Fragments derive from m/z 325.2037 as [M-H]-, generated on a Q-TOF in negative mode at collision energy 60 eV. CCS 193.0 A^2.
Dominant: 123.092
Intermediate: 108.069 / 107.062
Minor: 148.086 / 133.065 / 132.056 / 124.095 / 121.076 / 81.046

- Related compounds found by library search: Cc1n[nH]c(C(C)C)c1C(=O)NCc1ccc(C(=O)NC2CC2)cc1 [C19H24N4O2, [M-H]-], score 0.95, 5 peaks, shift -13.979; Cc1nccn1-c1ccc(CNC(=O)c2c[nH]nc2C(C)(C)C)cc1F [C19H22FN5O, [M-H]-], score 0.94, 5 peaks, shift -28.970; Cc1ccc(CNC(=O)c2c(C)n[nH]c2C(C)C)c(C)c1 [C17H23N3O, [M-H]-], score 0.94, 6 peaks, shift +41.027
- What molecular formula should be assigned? C19H26N4O
- Ion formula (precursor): C19H25N4O-
- Predicted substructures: amide, aniline nitrogen, benzene ring, piperidine, pyrazole
- Output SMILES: Cc1n[nH]c(C(C)C)c1C(=O)NC1CCN(c2ccccc2)CC1
- Compound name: 3-methyl-N-(1-phenylpiperidin-4-yl)-5-(propan-2-yl)-1H-pyrazole-4-carboxamide
